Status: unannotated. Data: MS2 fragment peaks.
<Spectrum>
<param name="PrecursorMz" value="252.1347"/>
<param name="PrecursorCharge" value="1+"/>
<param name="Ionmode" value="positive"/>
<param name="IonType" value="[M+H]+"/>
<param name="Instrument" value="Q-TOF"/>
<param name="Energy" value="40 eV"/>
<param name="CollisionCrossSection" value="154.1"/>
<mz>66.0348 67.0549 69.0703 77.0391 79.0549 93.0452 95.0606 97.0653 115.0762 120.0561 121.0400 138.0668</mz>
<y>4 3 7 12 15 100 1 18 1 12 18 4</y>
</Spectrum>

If [M+H]+ is correct, the neutral compound is 252.1347 - 1.0073 = 251.1274 Da.
Elemental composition C12H17N3O3 (+1.7 ppm, RDBE 6), picked from 9 formulas within 10 ppm.
Which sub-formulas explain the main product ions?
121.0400 C6H5N2O+, loss of C6H13NO2
120.0561 C6H6N3+, loss of C6H12O3
97.0653 C6H9O+, loss of C6H9N3O2
93.0452 C5H5N2+, loss of C7H13NO3
79.0549 C6H7+, loss of C6H11N3O3
77.0391 C6H5+, loss of C6H13N3O3
69.0703 C5H9+, loss of C7H9N3O3
Fragment-to-structure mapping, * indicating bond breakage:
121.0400 *C(=O)c1nccnc1C
97.0653 *CCC1(*)CCOC1
93.0452 *c1nccnc1C
Structure: n1ccnc(C(=O)NC2(CCO)CCOC2)c1C (C12H17N3O3).
